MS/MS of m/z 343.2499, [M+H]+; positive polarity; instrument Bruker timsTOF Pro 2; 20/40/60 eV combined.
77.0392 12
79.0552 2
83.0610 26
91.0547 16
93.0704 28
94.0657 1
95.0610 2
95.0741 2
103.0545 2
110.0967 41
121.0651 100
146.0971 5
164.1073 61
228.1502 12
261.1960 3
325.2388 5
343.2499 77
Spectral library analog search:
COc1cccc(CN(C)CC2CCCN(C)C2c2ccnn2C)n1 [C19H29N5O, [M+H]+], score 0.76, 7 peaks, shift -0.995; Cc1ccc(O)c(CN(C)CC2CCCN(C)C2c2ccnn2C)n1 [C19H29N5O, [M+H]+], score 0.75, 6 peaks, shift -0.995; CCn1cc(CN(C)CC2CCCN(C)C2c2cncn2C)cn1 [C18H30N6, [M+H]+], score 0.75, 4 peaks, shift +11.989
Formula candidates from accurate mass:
C17H31FN4O2 (-1.4 ppm), C20H30N4O (+1.9 ppm), C19H35ClN2O (-3.4 ppm), C15H30F4N4 (+5.7 ppm); 14 CHNOPSFCl formulas within 10 ppm
Which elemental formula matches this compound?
C20H30N4O
Formula, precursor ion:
C20H31N4O+
Annotation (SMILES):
CN(Cc1ccc(CO)cc1)CC1CCCN(C)C1c1cncn1C
